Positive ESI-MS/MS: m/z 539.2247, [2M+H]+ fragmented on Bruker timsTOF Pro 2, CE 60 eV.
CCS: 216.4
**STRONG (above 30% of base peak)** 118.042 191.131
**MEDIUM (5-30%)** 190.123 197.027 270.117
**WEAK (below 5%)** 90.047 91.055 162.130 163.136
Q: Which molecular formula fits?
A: C13H19NO3S
Q: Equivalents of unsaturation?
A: 5
Q: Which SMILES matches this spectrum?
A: CCN(CC)C(=O)c1ccc(CS(C)(=O)=O)cc1
